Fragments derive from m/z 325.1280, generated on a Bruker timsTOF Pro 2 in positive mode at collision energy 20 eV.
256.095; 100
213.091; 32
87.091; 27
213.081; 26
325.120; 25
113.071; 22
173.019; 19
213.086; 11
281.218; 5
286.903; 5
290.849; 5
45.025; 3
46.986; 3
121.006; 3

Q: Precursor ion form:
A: [M+H]+
Q: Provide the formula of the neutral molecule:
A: C15H15F3N4O
Q: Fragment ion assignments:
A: 256.095 C13H13F3NO+
Q: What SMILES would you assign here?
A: O=C(c1ccc(C(F)F)c(F)c1)N1CCC(n2ccnn2)CC1
